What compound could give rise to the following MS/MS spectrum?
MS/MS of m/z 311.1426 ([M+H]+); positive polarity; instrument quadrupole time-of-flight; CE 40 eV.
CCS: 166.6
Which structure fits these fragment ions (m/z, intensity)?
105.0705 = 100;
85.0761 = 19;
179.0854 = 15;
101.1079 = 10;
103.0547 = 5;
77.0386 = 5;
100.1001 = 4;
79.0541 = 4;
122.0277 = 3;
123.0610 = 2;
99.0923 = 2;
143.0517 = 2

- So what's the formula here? C15H22N2O3S
- Structure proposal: C1(C)CN(C(=O)Cc2ccccc2C)CCN1S(C)(=O)=O
